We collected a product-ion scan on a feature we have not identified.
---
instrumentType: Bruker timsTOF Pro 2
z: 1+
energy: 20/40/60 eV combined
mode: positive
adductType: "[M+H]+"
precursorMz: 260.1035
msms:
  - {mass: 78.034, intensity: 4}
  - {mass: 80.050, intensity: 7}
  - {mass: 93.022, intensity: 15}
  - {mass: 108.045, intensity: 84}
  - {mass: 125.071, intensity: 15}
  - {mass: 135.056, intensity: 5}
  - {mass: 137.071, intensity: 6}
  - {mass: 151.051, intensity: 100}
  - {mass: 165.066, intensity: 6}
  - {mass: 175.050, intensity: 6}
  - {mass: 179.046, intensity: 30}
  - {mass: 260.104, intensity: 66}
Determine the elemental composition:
C13H13N3O3
Q: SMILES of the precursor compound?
O(C)c1ccnc(NC(=O)c2cc(C3CC3)no2)c1
